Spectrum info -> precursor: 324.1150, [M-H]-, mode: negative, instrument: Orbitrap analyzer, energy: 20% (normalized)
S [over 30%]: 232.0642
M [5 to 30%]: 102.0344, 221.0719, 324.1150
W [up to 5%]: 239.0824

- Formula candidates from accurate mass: C11H24N3O4PS (-0.7 ppm), C21H15N3O (+2.4 ppm), C11H16FN9S (-3.3 ppm); 24 CHNOPSFCl formulas within 5 ppm
- Which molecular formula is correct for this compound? C21H15N3O
- Can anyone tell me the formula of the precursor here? C21H14N3O-
- Main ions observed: 232.0642 C15H8N2O-; 221.0719 C14H9N2O-; 102.0344 C7H4N-
- Any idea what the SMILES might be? N#Cc1ccc(C=Nc2ccccc2C(=O)Nc2ccccc2)cc1
